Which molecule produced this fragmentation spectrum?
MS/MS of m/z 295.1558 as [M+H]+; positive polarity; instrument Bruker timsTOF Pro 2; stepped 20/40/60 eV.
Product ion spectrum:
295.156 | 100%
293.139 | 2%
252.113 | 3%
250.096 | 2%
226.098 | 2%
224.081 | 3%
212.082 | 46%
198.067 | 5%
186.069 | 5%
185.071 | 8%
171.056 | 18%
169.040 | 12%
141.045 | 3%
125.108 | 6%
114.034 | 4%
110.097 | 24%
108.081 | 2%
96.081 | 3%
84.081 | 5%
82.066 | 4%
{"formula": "C17H18N4O", "smiles": "c1ccc2c(c1)oc1c(N3CCN4CCCC4C3)ncnc12"}
